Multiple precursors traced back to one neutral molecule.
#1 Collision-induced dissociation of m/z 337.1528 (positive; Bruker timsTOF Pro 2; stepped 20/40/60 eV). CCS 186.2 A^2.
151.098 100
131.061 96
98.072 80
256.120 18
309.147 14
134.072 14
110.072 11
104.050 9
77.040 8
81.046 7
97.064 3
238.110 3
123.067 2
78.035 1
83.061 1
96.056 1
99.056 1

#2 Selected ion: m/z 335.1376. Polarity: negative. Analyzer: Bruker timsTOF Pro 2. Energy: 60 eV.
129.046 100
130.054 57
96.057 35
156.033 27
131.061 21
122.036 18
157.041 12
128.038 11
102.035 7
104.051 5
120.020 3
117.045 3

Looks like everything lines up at 336.1455 from 337.1528 as [M+H]+, 336.1449 from 335.1376 as [M-H]- neutral.
1. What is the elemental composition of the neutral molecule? C16H16N8O
2. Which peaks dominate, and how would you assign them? from the [M-H]- precursor, 122.036 C5H4N3O-; 120.020 C5H2N3O-; 104.051 C7H6N-; 102.035 C7H4N-; 96.057 C4H6N3-
3. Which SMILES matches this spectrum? c1(C)cc(NC(=O)Cc2ccc(-n3cnnn3)cc2)n(CCC#N)n1
